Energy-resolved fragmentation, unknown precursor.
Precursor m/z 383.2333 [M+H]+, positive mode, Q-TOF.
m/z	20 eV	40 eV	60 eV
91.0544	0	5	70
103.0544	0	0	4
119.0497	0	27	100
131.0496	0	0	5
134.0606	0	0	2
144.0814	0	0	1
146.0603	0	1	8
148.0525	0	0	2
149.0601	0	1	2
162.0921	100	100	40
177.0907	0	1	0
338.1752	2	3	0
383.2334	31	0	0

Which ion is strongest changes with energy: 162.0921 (C10H12NO+) at the low end, 119.0497 (C8H7O+) at the high end.
1. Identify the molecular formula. C23H30N2O3
2. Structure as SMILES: c1(CN(C)C)ccccc1C(=O)N1CCc2cc(OCC)c(OCC)cc2C1
